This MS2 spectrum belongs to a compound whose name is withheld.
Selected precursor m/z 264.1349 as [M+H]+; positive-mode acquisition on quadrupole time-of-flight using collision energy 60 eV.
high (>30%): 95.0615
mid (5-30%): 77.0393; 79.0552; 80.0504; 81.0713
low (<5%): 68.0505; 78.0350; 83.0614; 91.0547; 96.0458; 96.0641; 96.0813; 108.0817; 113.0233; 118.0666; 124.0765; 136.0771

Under [M+H]+, neutral M equals 264.1349 - 1.0073 = 263.1276 Da.
Neutral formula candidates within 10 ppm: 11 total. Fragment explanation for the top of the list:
C10H18FN3O4 -1.9 ppm, 98%
C13H17N3O3 +2.4 ppm, 99%
C7H18N7O2P +6.3 ppm, 99%
Fragment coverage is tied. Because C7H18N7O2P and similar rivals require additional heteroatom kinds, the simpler C13H17N3O3 is chosen (+2.4 ppm; RDBE 7).
Here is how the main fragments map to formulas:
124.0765 C7H10NO+, loss of C6H8N2O2
95.0615 C5H7N2+, loss of C8H11NO3
81.0713 C6H9+, loss of C7H9N3O3
80.0504 C5H6N+, loss of C8H12N2O3
79.0552 C6H7+, loss of C7H11N3O3
77.0393 C6H5+, loss of C7H13N3O3
68.0505 C4H6N+, loss of C9H12N2O3
The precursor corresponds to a C13H17N3O3 species with structure Cc1cnn(CC(=O)N2C3CCC2C(C(=O)O)C3)c1.
